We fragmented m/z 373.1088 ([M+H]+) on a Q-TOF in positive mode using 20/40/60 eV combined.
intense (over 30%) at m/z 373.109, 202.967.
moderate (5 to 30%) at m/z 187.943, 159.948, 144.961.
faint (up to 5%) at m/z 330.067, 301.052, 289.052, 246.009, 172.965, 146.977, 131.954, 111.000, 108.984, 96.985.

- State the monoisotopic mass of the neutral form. 372.1007
- formula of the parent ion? C17H23Cl2N2O3+
- MS2 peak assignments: 202.967 C8H5Cl2O2+; 187.943 C7H2Cl2O2+; 159.948 C6H2Cl2O+; 144.961 C6H3Cl2+; 111.000 C6H4Cl+
- Seeing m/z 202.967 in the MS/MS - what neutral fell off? C9H18N2O
- Formula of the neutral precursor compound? C17H22Cl2N2O3
- Groups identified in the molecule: amide, methoxy, tertiary amine, benzene ring, piperazine, aryl chloride
- Structural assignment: COc1cc(Cl)c(Cl)cc1C(=O)N1CCN(C2CCOCC2)CC1
- Library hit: 1-(4,5-dichloro-2-methoxybenzoyl)-4-(oxan-4-yl)piperazine
